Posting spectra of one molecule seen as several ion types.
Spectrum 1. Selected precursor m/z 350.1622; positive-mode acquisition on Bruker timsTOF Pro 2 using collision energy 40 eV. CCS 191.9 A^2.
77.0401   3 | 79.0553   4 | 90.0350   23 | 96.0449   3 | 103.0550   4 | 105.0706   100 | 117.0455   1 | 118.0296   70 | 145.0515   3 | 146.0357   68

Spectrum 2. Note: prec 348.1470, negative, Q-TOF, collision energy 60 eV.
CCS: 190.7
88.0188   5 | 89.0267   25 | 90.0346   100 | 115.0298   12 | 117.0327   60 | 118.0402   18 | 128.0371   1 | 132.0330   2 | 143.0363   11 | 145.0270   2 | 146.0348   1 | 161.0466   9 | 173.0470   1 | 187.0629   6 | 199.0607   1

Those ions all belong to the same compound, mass 349.1549 from 350.1622 as [M+H]+; 349.1543 from 348.1470 as [M-H]-.
So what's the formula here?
C19H19N5O2
MS2 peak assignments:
from the [M+H]+ precursor, 146.0357 C7H4N3O+; 105.0706 C8H9+; 103.0550 C8H7+; 79.0553 C6H7+
Structure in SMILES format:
Cc1ccc(CN2CCC(NC(=O)c3ccc4[nH]nnc4c3)C2=O)cc1
